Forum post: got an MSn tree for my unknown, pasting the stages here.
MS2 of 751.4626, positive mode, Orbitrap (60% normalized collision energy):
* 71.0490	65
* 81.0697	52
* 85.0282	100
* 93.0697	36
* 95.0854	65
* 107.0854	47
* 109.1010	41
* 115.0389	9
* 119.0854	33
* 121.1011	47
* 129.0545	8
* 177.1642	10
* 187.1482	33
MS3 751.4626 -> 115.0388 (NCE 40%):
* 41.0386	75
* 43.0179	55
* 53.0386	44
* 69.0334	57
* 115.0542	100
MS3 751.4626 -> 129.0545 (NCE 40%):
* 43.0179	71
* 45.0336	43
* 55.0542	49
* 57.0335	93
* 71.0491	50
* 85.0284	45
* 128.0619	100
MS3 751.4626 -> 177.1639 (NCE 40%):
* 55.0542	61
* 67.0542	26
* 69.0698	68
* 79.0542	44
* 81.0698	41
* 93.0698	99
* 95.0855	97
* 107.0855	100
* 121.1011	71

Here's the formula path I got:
C41H67O12+ -(C36H60O9)-> C5H7O3+
C41H67O12+ -(C35H58O9)-> C6H9O3+
C41H67O12+ -(C28H46O12)-> C13H21+
{"adduct": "[M+H]+", "formula": "C41H66O12", "class": "Lipids and lipid-like molecules > Prenol lipids > Triterpenoids", "smiles": "C=C(C)C1CCC2(C(=O)O)CCC3(C)C(CCC4C5(C)CCC(OC6OCC(O)C(O)C6OC6OC(C)C(O)C(O)C6O)C(C)(CO)C5CCC43C)C12", "name": "Pulchinenoside A"}
